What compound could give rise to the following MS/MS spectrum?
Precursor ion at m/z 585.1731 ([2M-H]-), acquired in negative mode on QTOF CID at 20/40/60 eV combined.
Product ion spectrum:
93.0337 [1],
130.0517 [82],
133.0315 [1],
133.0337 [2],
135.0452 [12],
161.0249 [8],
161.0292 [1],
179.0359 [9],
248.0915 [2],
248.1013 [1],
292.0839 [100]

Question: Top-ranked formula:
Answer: C14H15NO6
Question: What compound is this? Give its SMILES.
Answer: O=C(O)C1COCCN1C(=O)Cc1ccc2c(c1)OCO2
